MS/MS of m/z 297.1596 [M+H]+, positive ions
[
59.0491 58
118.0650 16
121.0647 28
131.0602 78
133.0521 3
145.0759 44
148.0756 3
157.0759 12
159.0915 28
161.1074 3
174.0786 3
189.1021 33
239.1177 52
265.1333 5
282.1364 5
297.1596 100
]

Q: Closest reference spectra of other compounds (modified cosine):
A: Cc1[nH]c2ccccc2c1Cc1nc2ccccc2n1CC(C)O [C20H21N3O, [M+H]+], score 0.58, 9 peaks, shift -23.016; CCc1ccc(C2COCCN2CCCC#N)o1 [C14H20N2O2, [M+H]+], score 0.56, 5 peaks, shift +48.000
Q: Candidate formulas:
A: C18H20N2O2 (-0.5 ppm), C9H22FN6O2P (-0.9 ppm), C13H23F3N2S (-3.6 ppm), C15H21FN2O3 (-4.4 ppm); 13 CHNOPSFCl formulas within 5 ppm
Q: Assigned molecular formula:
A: C18H20N2O2
Q: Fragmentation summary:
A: 239.1177 C15H15N2O+; 189.1021 C11H13N2O+; 145.0759 C9H9N2+; 131.0602 C8H7N2+; 59.0491 C3H7O+
Q: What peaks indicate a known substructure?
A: 121.0647 = methoxybenzyl
Q: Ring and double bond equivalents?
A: 10
Q: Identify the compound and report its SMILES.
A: COCCn1c(Cc2ccc(OC)cc2)nc2ccccc21
Q: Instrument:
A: Orbitrap ID-X
Q: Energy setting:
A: 45% (normalized)
